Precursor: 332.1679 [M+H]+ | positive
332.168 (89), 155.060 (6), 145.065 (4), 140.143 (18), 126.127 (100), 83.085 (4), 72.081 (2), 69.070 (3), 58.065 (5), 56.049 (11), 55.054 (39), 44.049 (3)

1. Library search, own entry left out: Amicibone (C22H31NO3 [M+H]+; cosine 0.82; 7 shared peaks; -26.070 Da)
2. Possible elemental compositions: C19H25NO2S (+0.1 ppm), C10H27FN5O2PS (-0.3 ppm), C11H21N7O5 (+0.6 ppm), C14H26ClN5S (+2.7 ppm), C13H28Cl2FN3O (+3.9 ppm); 20 CHNOPSFCl formulas within 5 ppm
3. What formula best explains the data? C19H25NO2S
4. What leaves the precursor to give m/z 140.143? C10H8O2S
5. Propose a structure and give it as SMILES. CC1CCCN(C(C)CS(=O)(=O)c2ccc3ccccc3c2)C1
6. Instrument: Orbitrap ID-X, MSn scans merged into one pseudo-MS2
7. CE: NCE 20/40/45/60 merged
